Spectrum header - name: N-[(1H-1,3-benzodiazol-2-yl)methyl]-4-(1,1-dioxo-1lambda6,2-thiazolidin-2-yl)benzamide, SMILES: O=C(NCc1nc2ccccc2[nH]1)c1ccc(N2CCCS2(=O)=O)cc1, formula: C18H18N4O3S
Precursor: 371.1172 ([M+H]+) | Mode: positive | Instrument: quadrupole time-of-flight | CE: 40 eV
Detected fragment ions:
above 30% of base peak: 224.038
5-30%: 132.045 / 226.035
below 5%: 131.061
